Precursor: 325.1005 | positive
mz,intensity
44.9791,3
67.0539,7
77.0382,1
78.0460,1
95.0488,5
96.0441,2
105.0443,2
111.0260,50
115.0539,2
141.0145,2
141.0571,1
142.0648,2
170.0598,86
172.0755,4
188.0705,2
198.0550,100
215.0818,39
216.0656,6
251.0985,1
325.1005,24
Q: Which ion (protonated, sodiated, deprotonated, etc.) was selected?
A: [M+H]+
Q: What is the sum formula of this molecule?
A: C18H16N2O2S
Q: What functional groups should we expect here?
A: amide, benzene ring, pyridine, thiophene
Q: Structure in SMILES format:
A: O=C(NCCc1cccs1)c1cccc(Oc2ccccn2)c1
Q: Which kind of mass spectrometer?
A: Orbitrap ID-X
Q: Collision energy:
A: merged NCE 20/30/60
